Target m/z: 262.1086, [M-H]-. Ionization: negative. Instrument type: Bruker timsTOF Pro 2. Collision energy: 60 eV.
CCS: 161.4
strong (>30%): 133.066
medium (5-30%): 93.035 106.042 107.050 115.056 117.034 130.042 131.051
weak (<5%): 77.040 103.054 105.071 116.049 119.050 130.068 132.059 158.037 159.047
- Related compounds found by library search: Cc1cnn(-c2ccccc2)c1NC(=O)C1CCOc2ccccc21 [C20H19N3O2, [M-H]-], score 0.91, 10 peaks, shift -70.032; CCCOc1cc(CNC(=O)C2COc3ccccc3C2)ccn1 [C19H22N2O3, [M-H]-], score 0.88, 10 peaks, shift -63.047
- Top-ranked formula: C14H17NO4
- Major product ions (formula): 133.066 C9H9O-, 115.056 C9H7-, 107.050 C7H7O-
- Equivalents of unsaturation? 7
- SMILES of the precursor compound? O=C(NC1COCC1O)C1CCc2ccccc2O1
- What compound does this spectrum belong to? rac-N-[(3R,4S)-4-hydroxyoxolan-3-yl]-3,4-dihydro-2H-1-benzopyran-2-carboxamide
